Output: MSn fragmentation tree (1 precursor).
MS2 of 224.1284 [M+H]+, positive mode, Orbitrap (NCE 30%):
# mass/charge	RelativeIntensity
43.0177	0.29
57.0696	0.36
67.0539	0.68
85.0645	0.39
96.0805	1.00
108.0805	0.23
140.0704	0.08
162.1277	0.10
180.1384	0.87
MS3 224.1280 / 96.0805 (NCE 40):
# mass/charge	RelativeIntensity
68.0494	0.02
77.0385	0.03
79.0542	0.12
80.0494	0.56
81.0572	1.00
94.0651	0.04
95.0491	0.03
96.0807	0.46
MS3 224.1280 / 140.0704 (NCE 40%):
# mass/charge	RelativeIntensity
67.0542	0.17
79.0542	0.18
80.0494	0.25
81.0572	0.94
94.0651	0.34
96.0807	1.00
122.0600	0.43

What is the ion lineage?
C12H18NO3+, minus C6H8O3 gives C6H10N+
C12H18NO3+, minus C5H8O gives C7H10NO2+
Q: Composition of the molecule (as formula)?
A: C12H17NO3
Q: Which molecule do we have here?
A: 2,5-dimethyl-1-(oxan-3-yl)-1H-pyrrole-3-carboxylic acid
Q: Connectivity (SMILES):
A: Cc1cc(C(=O)O)c(C)n1C1CCCOC1
